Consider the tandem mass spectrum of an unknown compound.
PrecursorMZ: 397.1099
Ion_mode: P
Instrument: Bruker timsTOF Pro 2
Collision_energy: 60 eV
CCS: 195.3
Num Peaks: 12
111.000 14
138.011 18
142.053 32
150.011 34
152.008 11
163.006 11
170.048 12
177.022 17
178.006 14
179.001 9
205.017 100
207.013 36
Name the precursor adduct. [M+H]+
Which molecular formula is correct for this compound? C17H21ClN4O3S
Give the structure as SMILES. CCS(=O)(=O)NC1CCN(C(=O)c2cnn(-c3ccc(Cl)cc3)c2)CC1
